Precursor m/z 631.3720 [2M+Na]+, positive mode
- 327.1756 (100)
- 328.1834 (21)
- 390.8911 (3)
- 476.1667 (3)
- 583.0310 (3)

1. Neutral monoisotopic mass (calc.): 304.1899
2. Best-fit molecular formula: C16H24N4O2
3. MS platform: Bruker timsTOF Pro 2
4. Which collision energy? 60 eV
5. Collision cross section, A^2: 268.6
